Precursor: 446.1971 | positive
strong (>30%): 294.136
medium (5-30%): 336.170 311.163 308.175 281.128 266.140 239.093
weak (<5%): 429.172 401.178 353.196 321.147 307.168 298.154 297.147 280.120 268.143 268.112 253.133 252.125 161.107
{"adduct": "[M+H]+", "neutral_mass": "445.1896", "formula": "C20H27N7O3S", "class": "Piperazines", "smiles": "c1cc(Nc2ncc(C(N)=O)c(NC3CC3)n2)ccc1N1CCN(S(=O)(=O)CC)CC1", "name": "Cerdulatinib", "instrument": "Orbitrap ID-X", "collision_energy": "45% (normalized)"}
